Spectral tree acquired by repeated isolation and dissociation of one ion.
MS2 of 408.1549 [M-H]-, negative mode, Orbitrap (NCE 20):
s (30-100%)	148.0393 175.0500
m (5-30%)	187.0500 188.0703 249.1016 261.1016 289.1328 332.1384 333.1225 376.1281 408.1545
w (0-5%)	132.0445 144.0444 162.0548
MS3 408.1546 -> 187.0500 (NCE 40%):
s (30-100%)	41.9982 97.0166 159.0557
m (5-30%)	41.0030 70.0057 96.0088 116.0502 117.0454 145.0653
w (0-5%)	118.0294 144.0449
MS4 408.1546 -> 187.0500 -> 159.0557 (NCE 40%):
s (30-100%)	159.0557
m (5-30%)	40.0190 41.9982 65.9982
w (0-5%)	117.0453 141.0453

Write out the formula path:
C22H22N3O5- -(C12H15NO3)-> C10H7N2O2- -(CO)-> C9H7N2O-
{"formula": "C22H23N3O5", "smiles": "COC(=O)C(Cc1ccccc1)NC(=O)CCC1NC(=O)c2ccccc2NC1=O"}
